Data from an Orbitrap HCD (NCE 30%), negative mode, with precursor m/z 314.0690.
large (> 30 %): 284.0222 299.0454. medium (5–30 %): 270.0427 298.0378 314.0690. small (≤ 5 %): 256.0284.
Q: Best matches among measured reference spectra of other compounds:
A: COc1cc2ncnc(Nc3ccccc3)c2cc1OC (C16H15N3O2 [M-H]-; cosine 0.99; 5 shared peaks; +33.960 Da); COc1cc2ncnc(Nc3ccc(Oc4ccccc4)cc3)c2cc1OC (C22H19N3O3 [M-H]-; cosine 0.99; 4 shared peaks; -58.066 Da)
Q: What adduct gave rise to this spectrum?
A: [M-H]-
Q: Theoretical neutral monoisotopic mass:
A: 315.0775
Q: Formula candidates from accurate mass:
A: C14H18FNO2S2 (-0.1 ppm), C11H19F2NO3S2 (-3.7 ppm), C16H14ClN3O2 (-3.7 ppm); 30 CHNOPSFCl formulas within 5 ppm
Q: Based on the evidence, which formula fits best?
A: C16H14ClN3O2
Q: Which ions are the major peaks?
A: 299.0454 C15H10ClN3O2-, 298.0378 C15H9ClN3O2-, 284.0222 C14H7ClN3O2-
Q: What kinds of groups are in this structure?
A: methoxy, aniline nitrogen, benzene ring, pyrimidine, aryl chloride
Q: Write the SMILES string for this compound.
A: COc1cc2ncnc(Nc3cccc(Cl)c3)c2cc1OC
Q: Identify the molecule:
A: Tyrphostin
